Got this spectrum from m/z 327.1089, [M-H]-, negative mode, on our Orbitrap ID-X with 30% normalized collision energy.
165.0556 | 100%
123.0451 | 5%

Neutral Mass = 328.1158
Formula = C15H20O8
Precursor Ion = C15H19O8-
Smiles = CC(=O)c1c(C)cc(OC2OC(CO)C(O)C(O)C2O)cc1O
